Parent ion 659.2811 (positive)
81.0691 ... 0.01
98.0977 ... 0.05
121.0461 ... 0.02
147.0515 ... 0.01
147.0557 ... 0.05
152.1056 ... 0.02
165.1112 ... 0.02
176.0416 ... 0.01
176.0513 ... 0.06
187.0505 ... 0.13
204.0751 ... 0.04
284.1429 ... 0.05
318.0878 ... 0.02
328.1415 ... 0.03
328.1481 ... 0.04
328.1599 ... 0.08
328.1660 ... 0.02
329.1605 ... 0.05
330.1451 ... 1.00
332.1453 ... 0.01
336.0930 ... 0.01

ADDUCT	[2M+H]+
FORMULA	C17H19N3O4
FRAGMENTS	330.1451 C17H20N3O4+; 204.0751 C10H10N3O2+; 187.0505 C10H7N2O2+; 147.0557 C8H7N2O+; 98.0977 C6H12N+
RDBE	10
SMILES	O=C(Cn1cnc2ccccc2c1=O)NC1(C(=O)O)CCCCC1
INSTRUMENT	Bruker timsTOF Pro 2
COLLISION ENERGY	20/40/60 eV combined
CCS	245.1
